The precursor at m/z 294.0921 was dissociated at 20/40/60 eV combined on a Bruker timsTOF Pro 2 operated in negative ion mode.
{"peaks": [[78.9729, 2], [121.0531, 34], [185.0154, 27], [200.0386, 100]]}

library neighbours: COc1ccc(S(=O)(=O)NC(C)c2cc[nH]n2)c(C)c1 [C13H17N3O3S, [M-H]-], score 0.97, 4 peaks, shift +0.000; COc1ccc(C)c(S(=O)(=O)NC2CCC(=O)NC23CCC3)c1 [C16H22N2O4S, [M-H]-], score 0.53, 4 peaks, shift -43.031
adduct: [M-H]-
neutral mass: 295.0991
formula: C13H17N3O3S
precursor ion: C13H16N3O3S-
fragments: 200.0386 C8H10NO3S-, 185.0154 C7H7NO3S-
smiles: COc1ccc(S(=O)(=O)NC(C)c2ncc[nH]2)c(C)c1
